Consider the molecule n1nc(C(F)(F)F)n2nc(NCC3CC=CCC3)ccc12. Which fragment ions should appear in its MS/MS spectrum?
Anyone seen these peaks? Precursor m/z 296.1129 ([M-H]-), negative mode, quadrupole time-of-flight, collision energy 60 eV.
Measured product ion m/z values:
Big peaks (>30%): [88.000,89.014,159.018,187.024 [C6H2F3N4-]]
Mid-size peaks (5-30%): [108.006,112.000,132.006,160.014,175.024]
Small peaks (<5%): [90.023,104.026 [C5H2N3-],139.014,149.020]
